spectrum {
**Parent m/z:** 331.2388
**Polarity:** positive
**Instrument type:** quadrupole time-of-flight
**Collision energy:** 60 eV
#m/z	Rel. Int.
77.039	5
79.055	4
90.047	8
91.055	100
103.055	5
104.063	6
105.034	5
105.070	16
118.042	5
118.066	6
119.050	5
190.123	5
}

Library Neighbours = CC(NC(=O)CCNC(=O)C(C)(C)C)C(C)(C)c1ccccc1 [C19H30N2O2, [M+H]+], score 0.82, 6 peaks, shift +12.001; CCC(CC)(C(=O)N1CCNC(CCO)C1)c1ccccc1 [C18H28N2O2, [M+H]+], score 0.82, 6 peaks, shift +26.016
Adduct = [M+H]+
Candidate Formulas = C20H30N2O2 (+2.4 ppm), C18H35O3P (-2.6 ppm), C10H28F2N8O2 (+3.6 ppm), C17H31F5 (-9.3 ppm), C18H29F3N2 (+9.8 ppm); 14 CHNOPSFCl formulas within 10 ppm
Formula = C20H30N2O2
Precursor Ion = C20H31N2O2+
Fragments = 118.066 C8H8N+; 105.070 C8H9+; 104.063 C8H8+; 91.055 C7H7+; 90.047 C7H6+
Diagnostic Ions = 105.034 = benzoyl, 91.055 = benzyl/tropylium, 77.039 = phenyl
Smiles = CN(C)Cc1ccc(C(=O)N2CCC(OC3CCCC3)CC2)cc1
